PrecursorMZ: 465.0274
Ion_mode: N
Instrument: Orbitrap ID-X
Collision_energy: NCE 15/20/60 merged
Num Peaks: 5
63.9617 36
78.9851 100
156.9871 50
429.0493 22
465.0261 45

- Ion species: [M+Cl]-
- Which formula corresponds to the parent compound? C18H20ClFN2O3S2
- What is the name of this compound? N-{2-[(3-chlorobenzyl)sulfanyl]ethyl}-2-[4-fluoro(methylsulfonyl)anilino]acetamide
- SMILES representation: CS(=O)(=O)N(CC(=O)NCCSCc1cccc(Cl)c1)c1ccc(F)cc1
